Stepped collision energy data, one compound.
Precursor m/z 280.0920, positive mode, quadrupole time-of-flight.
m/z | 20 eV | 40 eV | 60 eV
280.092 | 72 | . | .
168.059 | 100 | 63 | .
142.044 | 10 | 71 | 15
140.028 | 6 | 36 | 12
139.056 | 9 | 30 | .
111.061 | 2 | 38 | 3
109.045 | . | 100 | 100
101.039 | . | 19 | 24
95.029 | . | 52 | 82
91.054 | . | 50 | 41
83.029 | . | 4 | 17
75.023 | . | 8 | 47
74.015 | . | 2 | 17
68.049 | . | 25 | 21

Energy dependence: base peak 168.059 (C7H10N3S+) at low CE -> 109.045 (C7H6F+) at high CE.
Q: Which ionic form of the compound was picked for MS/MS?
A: [M+H]+
Q: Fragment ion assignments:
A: 168.059 C7H10N3S+; 142.044 C5H8N3S+; 140.028 C5H6N3S+; 139.056 C8H8FO+; 111.061 C7H8F+; 109.045 C7H6F+; 101.039 C8H5+; 95.029 C6H4F+
Q: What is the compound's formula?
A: C13H14FN3OS
Q: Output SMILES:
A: Fc1cccc(OCCSc2nnc(C3CC3)[nH]2)c1
